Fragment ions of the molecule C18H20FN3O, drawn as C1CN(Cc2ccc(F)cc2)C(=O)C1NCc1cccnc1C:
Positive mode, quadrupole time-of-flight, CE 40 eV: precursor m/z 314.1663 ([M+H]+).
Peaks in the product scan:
77.0393	4.3
78.0356	2.5
79.0549	5.3
106.0659	100.0
108.0813	5.9
109.0453	3.3
CCS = 172.1
